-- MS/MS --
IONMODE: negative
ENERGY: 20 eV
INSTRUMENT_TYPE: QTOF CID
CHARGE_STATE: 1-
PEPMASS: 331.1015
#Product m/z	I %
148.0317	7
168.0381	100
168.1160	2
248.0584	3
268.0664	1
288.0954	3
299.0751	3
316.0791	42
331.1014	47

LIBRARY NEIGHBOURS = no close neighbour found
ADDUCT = [M-H]-
FORMULA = C16H14F2N4O2
SMILES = COc1ccccc1CNC(=O)c1ccc2nnc(C(F)F)n2c1
